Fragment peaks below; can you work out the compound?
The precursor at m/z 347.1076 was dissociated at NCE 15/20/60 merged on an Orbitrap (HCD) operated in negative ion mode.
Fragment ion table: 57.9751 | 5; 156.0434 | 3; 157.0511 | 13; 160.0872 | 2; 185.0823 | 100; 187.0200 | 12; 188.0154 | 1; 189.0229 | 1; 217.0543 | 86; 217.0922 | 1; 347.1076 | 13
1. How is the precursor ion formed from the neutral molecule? [M-H]-
2. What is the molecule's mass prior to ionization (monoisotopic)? 348.1157
3. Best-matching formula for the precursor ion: C18H15N6S-
4. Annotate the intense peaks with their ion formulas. 217.0543 C10H9N4S-, 187.0200 C9H5N3S-, 185.0823 C10H9N4-, 157.0511 C8H5N4-, 156.0434 C8H4N4-
5. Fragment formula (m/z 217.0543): C10H9N4S-
6. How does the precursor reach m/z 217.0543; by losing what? C8H6N2
7. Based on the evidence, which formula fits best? C18H16N6S
8. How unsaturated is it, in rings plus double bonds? 14
9. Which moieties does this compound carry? thioether; benzene ring; imidazole
10. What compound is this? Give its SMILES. n1(CC)c2ccccc2n2c(SCc3nc4ccccc4[nH]3)nnc12
